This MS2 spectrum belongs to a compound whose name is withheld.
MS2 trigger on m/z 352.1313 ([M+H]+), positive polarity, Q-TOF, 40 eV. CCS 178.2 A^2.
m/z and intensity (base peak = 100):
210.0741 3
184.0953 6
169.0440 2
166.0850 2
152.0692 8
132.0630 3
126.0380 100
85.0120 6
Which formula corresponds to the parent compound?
C14H20F3N3O2S
Can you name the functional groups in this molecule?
methoxy; urea; piperidine; thiazole; trifluoromethyl
Q: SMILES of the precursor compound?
COC1(C(F)(F)F)CCN(C(=O)NC(C)c2csc(C)n2)CC1
